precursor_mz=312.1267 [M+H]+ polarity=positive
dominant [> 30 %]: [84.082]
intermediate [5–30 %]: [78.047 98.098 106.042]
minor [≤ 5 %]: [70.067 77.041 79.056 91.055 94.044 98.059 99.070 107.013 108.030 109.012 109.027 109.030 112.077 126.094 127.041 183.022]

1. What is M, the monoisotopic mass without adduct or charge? 311.1191
2. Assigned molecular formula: C15H21NO4S
3. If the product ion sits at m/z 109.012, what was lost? C9H17NO4
4. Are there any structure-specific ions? 84.082 = tetrahydropyridinium (piperidine type)
5. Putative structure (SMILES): CC1CCCCN1C(=O)COc1ccc(S(C)(=O)=O)cc1
6. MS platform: Bruker timsTOF Pro 2
7. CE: 60 eV
8. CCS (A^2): 247.6
